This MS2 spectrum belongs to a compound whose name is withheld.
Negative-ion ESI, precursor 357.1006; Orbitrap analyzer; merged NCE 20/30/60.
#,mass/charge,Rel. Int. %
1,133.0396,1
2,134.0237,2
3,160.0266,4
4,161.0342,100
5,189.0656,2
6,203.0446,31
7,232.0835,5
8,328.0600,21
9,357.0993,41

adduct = [M-H]-
formula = C19H19ClN2O3
smiles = CCOc1ccc2c(c1)C(NC(C)=O)C(=O)N2Cc1cccc(Cl)c1
